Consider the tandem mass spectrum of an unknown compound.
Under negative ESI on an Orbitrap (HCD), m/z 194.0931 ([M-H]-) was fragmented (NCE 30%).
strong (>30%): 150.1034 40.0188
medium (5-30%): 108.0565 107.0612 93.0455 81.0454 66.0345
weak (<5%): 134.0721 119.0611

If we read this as [M-H]-, the neutral should be 194.0931 + 1.0073 = 195.1004 Da.
Tolerance 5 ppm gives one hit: C9H13N3O2, mass error -2.1 ppm, RDBE 5.
Which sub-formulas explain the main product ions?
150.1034 C8H12N3-, loss of carbon dioxide (CO2)
107.0612 C6H7N2-, loss of C3H5NO2
93.0455 C5H5N2-, loss of C4H7NO2
81.0454 C4H5N2-, loss of C5H7NO2
40.0188 C2H2N-, loss of C7H10N2O2
It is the C9H13N3O2 compound drawn as CN1CCCC1c1cc(C(=O)O)n[nH]1.
